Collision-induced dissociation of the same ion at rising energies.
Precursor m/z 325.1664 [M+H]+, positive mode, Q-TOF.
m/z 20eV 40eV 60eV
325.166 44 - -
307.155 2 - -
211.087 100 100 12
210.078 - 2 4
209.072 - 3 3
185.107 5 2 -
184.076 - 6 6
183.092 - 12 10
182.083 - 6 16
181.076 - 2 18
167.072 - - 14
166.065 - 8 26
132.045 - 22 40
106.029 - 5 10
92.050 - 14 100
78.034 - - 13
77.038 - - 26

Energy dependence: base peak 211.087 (C13H11N2O+) at low CE -> 92.050 (C6H6N+) at high CE.
Q: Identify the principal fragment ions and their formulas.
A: 211.087 C13H11N2O+; 183.092 C12H11N2+; 182.083 C12H10N2+; 181.076 C12H9N2+; 167.072 C12H9N+; 166.065 C12H8N+; 132.045 C8H6NO+; 92.050 C6H6N+
Q: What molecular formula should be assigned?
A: C18H20N4O2
Q: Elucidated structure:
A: CN1CCC(NC(=O)c2ccccc2NCc2cccnc2)C1=O
